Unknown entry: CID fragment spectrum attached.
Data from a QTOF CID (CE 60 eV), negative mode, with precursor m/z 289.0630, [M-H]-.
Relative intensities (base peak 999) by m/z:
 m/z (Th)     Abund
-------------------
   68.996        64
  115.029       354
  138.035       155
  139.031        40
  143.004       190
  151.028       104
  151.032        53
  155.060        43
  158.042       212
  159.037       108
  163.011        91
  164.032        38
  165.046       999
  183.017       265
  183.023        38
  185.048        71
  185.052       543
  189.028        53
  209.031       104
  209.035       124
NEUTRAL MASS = 290.0701
PRECURSOR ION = C12H12F3N2OS-
FORMULA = C12H13F3N2OS
GROUPS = aniline nitrogen; nitrile; benzene ring; trifluoromethyl
SMILES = FC(F)(F)c1ccc(C#N)cc1NCC(C)S(C)=O
